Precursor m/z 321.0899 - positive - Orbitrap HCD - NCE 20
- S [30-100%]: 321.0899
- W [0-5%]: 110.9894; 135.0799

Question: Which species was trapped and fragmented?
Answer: [M+H]+
Question: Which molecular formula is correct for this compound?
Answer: C18H13ClN4
Question: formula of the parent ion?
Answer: C18H14ClN4+
Question: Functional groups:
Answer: benzene ring; pyrazole; aryl chloride
Question: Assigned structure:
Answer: Cc1nnc(-c2ccc(Cl)cc2)c2cn(-c3ccccc3)nc12
